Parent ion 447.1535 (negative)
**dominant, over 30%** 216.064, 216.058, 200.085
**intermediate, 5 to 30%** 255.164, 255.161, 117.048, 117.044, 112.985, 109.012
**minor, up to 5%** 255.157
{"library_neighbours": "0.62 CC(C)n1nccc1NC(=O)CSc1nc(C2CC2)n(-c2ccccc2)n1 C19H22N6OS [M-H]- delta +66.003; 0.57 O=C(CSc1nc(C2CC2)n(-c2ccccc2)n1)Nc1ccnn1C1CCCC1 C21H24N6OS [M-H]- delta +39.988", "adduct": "[M-H]-", "formula": "C21H28N4O3S2", "smiles": "CC(C)CN(C(=O)CSc1nc(C2CC2)n(-c2ccccc2)n1)C1CCS(=O)(=O)C1", "instrument": "Bruker timsTOF Pro 2", "collision_energy": "40 eV", "ccs": "214.0"}
